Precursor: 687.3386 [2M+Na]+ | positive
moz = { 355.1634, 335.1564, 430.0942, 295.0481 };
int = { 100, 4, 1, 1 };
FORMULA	C18H24N2O4
RDBE	8
SMILES	COc1ccc2c(c1)OCC2CC(=O)N1CCN2CC(O)CC2C1
INSTRUMENT	Bruker timsTOF Pro 2
COLLISION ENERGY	stepped 20/40/60 eV
CCS	241.0
